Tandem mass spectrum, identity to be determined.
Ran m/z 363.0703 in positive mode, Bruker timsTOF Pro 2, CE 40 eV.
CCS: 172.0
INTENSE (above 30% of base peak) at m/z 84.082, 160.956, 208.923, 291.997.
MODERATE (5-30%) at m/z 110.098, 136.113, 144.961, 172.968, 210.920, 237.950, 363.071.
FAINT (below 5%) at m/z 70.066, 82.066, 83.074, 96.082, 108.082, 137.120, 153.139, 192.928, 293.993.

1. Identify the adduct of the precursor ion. [M+H]+
2. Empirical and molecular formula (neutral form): C15H20Cl2N2O2S
3. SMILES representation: O=S(=O)(c1c(Cl)cccc1Cl)N1CCCC1CN1CCCC1
